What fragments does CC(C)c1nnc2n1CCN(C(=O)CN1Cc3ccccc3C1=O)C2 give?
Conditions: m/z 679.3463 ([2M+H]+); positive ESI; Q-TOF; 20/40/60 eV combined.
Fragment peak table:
dominant [above 30% of base peak]: 340.1773 [C18H22N5O2+] | intermediate [5-30%]: 146.0610 [C9H8NO+] 167.1300 [C8H15N4+]
